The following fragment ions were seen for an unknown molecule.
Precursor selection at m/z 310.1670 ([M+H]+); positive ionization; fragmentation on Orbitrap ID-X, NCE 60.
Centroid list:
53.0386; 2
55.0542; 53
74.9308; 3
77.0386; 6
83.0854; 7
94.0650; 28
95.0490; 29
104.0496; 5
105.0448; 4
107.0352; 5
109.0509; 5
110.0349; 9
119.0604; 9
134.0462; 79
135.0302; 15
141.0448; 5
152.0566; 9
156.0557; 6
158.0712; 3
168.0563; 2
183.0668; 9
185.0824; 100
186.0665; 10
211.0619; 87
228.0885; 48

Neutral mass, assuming [M+H]+: 310.1670 - 1.0073 = 309.1597 Da.
Of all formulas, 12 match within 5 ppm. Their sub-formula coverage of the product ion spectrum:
C14H20FN5O2 -1.2 ppm, 50%
C17H19N5O +2.5 ppm, 99%
C13H24FNO6 +3.1 ppm, 57%
Result: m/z 134.0462 explained (C5H4N5+, C17H19N5O); not explained (C13H24FNO6).
The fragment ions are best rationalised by C17H19N5O (delta +2.5 ppm, RDBE 11).
Consistent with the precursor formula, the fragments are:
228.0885 C11H10N5O+, loss of C6H10
211.0619 C11H7N4O+, loss of C6H13N
185.0824 C10H9N4+, loss of C7H11NO
183.0668 C10H7N4+, loss of C7H13NO
152.0566 C5H6N5O+, loss of C12H14
135.0302 C5H3N4O+, loss of C12H17N
134.0462 C5H4N5+, loss of C12H16O
95.0490 C6H7O+, loss of C11H13N5
55.0542 C4H7+, loss of C13H13N5O
Cleavage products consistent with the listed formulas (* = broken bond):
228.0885 *Nc1nc(Oc2ccccc2)nc2nc[nH]c12
211.0619 *c1nc(Oc2ccccc2)nc2nc[nH]c12
152.0566 *Nc1nc(O*)nc2nc[nH]c12
135.0302 *Oc1nc(*)c2[nH]cnc2n1
Annotation: c1ccc(Oc2nc(NC3CCCCC3)c3[nH]cnc3n2)cc1, C17H19N5O
